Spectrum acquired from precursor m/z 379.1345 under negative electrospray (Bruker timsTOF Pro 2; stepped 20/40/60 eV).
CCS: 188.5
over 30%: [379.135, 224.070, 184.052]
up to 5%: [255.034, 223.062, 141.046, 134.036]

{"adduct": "[M-H]-", "candidate_formulas": "C19H20N6OS (-0.4 ppm), C20H25ClO5 (+7.2 ppm), C16H23F3N2O3S (+9.5 ppm); 118 CHNOPSFCl formulas within 10 ppm", "formula": "C19H20N6OS", "fragments": "255.034 C12H7N4OS-, 224.070 C12H8N4O-", "smiles": "CC(C)c1cnc(SCc2nc3c(cnn3-c3ccccc3)c(=O)[nH]2)n1C"}
